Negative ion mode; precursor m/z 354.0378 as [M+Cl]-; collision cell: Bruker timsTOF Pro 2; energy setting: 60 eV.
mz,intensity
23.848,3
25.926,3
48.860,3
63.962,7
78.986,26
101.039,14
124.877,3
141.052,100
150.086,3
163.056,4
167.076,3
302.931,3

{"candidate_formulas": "C11H17F4NOS2 (-1.2 ppm), C13H15F2NO4S (-1.8 ppm), C13H19Cl2N3S (+2.3 ppm); 69 CHNOPSFCl formulas within 10 ppm", "formula": "C13H15F2NO4S", "smiles": "Cc1cc(F)c(CC(=O)NC2CS(=O)(=O)CC2O)cc1F"}
